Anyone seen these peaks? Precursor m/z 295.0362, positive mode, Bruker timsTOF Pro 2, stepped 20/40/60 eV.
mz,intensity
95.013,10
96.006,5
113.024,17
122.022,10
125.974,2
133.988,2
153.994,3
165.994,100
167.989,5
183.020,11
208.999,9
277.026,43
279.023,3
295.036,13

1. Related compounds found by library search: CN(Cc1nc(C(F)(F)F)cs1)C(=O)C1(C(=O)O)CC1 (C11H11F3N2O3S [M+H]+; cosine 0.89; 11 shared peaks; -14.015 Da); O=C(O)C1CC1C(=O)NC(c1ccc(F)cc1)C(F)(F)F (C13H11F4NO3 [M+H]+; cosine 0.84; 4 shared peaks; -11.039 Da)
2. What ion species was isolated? [M+H]+
3. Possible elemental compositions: C10H9F3N2O3S (+1.1 ppm), C9H11ClF4O4 (+2.5 ppm), C7H16ClFN2O3S2 (+4.9 ppm), C8H16Cl2O7 (+5.5 ppm); 72 CHNOPSFCl formulas within 10 ppm
4. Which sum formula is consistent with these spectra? C10H9F3N2O3S
5. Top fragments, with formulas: 277.026 C10H8F3N2O2S+, 113.024 C5H5O3+, 95.013 C5H3O2+
6. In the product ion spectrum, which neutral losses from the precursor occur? H2O (water) to 277.026
7. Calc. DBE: 6
8. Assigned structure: O=C(O)C1(C(=O)NCc2nc(C(F)(F)F)cs2)CC1
